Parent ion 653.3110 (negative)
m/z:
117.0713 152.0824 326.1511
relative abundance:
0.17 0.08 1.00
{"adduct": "[2M-H]-", "formula": "C18H21N3O3", "fragments": "326.1511 C18H20N3O3-; 152.0824 C7H10N3O-; 117.0713 C9H9-", "groups": "carboxylic acid, amide, benzene ring, pyrrolidine, pyrazole", "smiles": "Cc1nn(C)c(C)c1C(=O)N1CC(C(=O)O)C(c2ccccc2)C1", "instrument": "Bruker timsTOF Pro 2", "collision_energy": "stepped 20/40/60 eV", "ccs": "253.6"}
